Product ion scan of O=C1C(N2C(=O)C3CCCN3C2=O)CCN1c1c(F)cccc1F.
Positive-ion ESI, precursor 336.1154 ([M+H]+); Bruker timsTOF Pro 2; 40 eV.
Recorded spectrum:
70.065: 10
95.030: 4
114.055: 2
140.032: 2
142.047: 100
168.063: 3
196.057: 9
211.068: 5
239.063: 6
Ion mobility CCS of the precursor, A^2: 169.1
